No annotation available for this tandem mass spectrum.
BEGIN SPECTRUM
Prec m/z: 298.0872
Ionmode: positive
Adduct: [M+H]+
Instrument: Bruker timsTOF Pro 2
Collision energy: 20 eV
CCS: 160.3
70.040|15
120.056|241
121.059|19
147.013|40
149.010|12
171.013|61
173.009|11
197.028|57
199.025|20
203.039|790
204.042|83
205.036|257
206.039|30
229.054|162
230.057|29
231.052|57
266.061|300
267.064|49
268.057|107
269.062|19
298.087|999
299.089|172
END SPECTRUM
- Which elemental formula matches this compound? C12H13ClFN5O
- Predicted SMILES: COC1CC(c2ncn[nH]2)N(c2ncc(Cl)cc2F)C1
